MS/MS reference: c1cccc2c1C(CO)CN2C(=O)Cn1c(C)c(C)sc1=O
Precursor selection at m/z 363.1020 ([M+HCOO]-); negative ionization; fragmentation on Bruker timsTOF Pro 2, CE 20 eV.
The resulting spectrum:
|idx|m/z|相対強度|帰属|
|:-:|:-:|:-:|:-:|
|1|168.013|0.20|C7H6NO2S-|
|2|186.023|0.09||
|3|287.085|1.00|C15H15N2O2S-|
|4|288.078|0.02||
|5|317.095|0.14|C16H17N2O3S-|
CCS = 196.9
